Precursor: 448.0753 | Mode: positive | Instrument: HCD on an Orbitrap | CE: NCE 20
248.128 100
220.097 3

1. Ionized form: [M+H]+
2. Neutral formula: C21H22BrNO5
3. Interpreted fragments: 248.128 C14H18NO3+
4. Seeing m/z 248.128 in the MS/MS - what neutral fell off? C7H5BrO2
5. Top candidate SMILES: CCOC(=O)C1=C(CC)NC2=C(C(=O)CCC2)C1c1cc2c(cc1Br)OCO2
